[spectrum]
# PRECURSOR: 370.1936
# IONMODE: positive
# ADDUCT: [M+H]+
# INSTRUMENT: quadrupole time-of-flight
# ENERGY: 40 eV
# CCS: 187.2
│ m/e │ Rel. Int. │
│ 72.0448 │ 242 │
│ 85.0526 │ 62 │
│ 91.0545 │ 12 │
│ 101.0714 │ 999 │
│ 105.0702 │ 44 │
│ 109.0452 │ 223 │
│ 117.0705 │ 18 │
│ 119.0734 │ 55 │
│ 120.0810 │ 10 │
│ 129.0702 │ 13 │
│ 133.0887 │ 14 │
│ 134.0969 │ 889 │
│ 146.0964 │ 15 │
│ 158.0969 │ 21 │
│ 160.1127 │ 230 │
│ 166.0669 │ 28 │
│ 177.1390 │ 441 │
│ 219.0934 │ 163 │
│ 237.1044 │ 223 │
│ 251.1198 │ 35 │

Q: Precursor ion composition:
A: C21H25FN3O2+
Q: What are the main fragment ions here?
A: 177.1390 C11H17N2+; 134.0969 C9H12N+; 101.0714 C4H9N2O+
Q: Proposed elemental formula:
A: C21H24FN3O2
Q: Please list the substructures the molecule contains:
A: amide, tertiary amine, benzene ring, piperazine, aryl fluoride
Q: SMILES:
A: CN1CCN(C(=O)CNC(=O)Cc2cccc(F)c2)C(c2ccccc2)C1
